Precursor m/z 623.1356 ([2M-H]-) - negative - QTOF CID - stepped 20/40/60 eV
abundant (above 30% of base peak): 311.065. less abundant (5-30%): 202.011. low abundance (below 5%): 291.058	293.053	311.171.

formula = C14H11F3N2O3
groups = amide, phenol, benzene ring, pyridine, trifluoromethyl
smiles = Cn1ccc(C(=O)Nc2cc(C(F)(F)F)ccc2O)cc1=O
